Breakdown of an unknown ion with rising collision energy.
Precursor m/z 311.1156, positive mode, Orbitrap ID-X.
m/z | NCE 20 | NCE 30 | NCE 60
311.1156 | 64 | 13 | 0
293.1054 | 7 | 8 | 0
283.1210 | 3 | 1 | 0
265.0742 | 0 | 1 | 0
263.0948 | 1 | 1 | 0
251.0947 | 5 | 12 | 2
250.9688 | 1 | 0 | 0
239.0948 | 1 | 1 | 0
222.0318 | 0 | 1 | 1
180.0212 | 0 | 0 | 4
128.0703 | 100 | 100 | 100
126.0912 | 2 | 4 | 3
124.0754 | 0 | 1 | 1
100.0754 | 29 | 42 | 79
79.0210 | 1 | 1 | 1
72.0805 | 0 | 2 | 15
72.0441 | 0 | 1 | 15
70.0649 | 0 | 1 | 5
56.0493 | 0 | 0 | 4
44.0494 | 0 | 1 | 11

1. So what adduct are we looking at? [M+H]+
2. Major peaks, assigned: 251.0947 C13H16ClN2O+, 128.0703 C6H10NO2+, 100.0754 C5H10NO+, 72.0805 C4H10N+, 72.0441 C3H6NO+, 44.0494 C2H6N+
3. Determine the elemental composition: C15H19ClN2O3
4. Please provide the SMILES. CCN1CCOC(CC(=O)Nc2ccc(C)c(Cl)c2)C1=O
